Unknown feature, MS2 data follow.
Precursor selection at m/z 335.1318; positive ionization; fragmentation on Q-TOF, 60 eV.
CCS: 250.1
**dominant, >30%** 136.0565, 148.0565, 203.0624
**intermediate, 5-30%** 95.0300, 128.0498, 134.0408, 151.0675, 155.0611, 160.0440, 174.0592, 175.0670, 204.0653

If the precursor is [M+H]+, then M = 335.1318 - 1.0073 = 334.1245 Da.
Mass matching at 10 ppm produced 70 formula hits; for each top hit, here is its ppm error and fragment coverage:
C9H16F2N10S -0.9 ppm, 100%
C16H16F2N4O2 +1.2 ppm, 100%
C9H13F3N10O +5.8 ppm, 100%
Fragment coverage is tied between C16H16F2N4O2 and C9H16F2N10S; the assignment is C16H16F2N4O2 (+1.2 ppm, RDBE 10).
Working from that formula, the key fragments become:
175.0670 C10H8FN2+, loss of C6H9FN2O2
174.0592 C10H7FN2+, loss of C6H10FN2O2
Cleavage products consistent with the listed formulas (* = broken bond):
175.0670 *c1cnn(-c2ccccc2F)c1C
174.0592 *c1cnn(-c2ccccc2F)c1C
Record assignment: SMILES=Cc1c(C(=O)N2CC(F)CC2C(N)=O)cnn1-c1ccccc1F; formula=C16H16F2N4O2
A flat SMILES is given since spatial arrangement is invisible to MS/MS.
